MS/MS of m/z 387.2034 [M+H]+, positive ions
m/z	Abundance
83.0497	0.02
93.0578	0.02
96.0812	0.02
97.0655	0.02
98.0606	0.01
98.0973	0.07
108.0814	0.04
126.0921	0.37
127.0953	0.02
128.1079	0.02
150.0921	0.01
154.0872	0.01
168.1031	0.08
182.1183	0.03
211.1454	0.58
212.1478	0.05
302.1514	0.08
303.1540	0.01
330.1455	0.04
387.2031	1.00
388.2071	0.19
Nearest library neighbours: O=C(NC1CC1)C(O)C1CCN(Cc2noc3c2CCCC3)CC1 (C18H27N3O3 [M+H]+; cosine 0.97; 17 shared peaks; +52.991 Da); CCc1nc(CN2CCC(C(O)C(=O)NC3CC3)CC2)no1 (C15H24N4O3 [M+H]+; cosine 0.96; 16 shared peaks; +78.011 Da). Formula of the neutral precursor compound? C20H26N4O4. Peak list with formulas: 302.1514 C16H20N3O3+; 211.1454 C11H19N2O2+; 168.1031 C9H14NO2+; 126.0921 C7H12NO+; 98.0973 C6H12N+. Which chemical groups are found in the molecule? amide; lactam; alcohol; tertiary amine; benzene ring; piperidine. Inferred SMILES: OC(C(=O)NC1CC1)C1CCN(CC(=O)N2CC(=O)Nc3ccccc32)CC1. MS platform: Bruker timsTOF Pro 2. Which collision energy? stepped 20/40/60 eV. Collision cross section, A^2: 198.4.
